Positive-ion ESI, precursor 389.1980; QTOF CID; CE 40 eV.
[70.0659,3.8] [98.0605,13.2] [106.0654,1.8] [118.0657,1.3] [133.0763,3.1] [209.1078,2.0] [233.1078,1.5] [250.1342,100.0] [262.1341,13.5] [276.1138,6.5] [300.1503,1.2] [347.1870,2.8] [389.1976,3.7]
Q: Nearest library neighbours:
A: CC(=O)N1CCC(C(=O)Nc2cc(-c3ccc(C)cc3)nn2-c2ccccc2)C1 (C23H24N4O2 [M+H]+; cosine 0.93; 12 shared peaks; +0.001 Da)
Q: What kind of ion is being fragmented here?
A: [M+H]+
Q: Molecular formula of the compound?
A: C23H24N4O2
Q: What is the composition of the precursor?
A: C23H25N4O2+
Q: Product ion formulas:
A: 276.1138 C17H14N3O+; 262.1341 C17H16N3+; 250.1342 C16H16N3+; 98.0605 C5H8NO+; 70.0659 C4H8N+
Q: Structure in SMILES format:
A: CC(=O)N1CCC(C(=O)Nc2cc(-c3cccc(C)c3)nn2-c2ccccc2)C1
